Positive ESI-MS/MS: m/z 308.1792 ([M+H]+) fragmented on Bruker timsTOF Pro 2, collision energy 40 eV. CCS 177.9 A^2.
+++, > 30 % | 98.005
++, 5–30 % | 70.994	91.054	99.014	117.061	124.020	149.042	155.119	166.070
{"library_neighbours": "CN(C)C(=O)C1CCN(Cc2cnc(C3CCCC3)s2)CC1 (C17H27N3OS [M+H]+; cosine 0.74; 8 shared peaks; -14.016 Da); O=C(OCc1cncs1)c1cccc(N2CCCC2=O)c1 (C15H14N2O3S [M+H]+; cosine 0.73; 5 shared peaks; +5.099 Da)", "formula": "C16H25N3OS", "fragments": "166.070 C9H12NS+; 155.119 C8H15N2O+; 124.020 C6H6NS+; 99.014 C4H5NS+; 98.005 C4H4NS+", "smiles": "CC(=O)NC1CCN(Cc2cnc(C3CCCC3)s2)CC1"}
